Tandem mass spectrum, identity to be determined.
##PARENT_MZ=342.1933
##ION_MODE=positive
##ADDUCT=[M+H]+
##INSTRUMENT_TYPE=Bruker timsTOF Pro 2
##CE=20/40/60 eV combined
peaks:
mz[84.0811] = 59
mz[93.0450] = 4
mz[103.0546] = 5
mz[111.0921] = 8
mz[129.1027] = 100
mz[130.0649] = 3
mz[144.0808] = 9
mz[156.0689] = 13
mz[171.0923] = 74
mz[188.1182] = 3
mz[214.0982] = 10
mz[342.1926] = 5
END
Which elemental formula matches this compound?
C18H23N5O2
Tentative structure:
CC(NC(=O)NC1C(=O)NCCC1C)c1ccccc1-n1cccn1
